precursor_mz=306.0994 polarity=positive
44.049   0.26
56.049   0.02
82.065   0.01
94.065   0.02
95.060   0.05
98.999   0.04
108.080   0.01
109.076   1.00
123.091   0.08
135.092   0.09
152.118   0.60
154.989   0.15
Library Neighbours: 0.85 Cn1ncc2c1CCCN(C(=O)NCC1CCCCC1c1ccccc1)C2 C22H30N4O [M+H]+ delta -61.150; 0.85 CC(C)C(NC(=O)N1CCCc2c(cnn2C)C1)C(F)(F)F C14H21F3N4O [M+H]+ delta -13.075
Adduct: [M+H]+
Formula: C15H16ClN3O2
Precursor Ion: C15H17ClN3O2+
Fragments: 154.989 C7H4ClO2+; 152.118 C8H14N3+; 135.092 C8H11N2+; 123.091 C7H11N2+; 109.076 C6H9N2+; 98.999 C5H4Cl+; 95.060 C5H7N2+; 44.049 C2H6N+
Smiles: Cn1ncc2c1CCCN(C(=O)c1ccc(Cl)cc1O)C2
Instrument: Orbitrap ID-X
Collision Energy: 60% (normalized)
